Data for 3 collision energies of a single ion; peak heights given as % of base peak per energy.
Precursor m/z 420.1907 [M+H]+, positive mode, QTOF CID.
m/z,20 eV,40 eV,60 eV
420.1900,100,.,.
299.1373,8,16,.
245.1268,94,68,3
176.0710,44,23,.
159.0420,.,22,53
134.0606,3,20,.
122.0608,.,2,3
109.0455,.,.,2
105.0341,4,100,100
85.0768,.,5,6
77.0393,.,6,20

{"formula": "C22H24F3N3O2", "smiles": "O=C(NCCC(=O)N1CCN(Cc2cccc(C(F)(F)F)c2)CC1)c1ccccc1"}
